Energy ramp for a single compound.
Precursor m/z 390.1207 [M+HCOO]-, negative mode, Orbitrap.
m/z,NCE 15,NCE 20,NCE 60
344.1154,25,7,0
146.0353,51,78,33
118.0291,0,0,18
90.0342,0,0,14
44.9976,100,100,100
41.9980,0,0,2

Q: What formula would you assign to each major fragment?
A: 344.1154 C19H14N5O2-; 146.0353 C7H4N3O-
Q: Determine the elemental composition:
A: C19H15N5O2
Q: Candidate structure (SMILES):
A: O=C(NCCn1nnc2ccccc2c1=O)c1ccc2ncccc2c1
